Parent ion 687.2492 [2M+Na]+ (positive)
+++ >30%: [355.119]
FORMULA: C18H21ClN2O2
INSTRUMENT: Bruker timsTOF Pro 2
COLLISION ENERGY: 40 eV
CCS: 259.8
